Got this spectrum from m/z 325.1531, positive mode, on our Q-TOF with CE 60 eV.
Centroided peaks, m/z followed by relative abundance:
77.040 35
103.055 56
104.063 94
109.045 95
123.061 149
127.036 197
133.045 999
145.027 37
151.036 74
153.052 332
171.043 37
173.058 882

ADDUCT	[M+H]+
CANDIDATE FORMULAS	C14H29ClN2S2 (-0.8 ppm), C17H19F3N2O (+2.7 ppm), C7H17F5N8O (+3.9 ppm), C14H28O4S2 (+9.0 ppm), C17H25ClN2S (+9.6 ppm); 41 CHNOPSFCl formulas within 10 ppm
FORMULA	C17H19F3N2O
RDBE	8
SMILES	FC(F)(F)c1ccc(CNCc2noc3c2CCCC3)c(C)c1
NAME	{[2-methyl-4-(trifluoromethyl)phenyl]methyl}[(4,5,6,7-tetrahydro-1,2-benzoxazol-3-yl)methyl]amine
